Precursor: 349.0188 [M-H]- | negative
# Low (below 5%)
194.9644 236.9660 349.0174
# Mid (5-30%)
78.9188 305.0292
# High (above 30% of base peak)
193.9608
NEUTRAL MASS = 350.0266
FORMULA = C15H15BrN2O3
DIAGNOSTIC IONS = 78.9188 = bromide
SMILES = CC1(C(=O)O)CCN(C(=O)c2[nH]c3ccccc3c2Br)C1
INSTRUMENT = Bruker timsTOF Pro 2
COLLISION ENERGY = 40 eV
CCS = 246.7
